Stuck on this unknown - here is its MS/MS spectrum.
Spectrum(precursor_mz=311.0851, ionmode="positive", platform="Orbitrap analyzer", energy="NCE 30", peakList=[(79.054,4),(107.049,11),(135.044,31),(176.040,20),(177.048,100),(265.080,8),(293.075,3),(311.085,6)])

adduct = [M+H]+
formula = C17H14N2O2S
smiles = OC(=O)C(Sc1nnc(C)c2ccccc12)c1ccccc1
